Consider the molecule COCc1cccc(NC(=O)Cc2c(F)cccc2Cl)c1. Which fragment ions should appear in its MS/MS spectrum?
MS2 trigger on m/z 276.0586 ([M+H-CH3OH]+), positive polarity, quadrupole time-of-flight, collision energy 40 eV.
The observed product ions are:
77.0393:19
78.0467:8
79.0551:17
90.0480:13
106.0660:35
143.0064:100
165.0705:8
183.0602:18
184.0684:17
192.0838:42
196.0689:10
212.0874:12
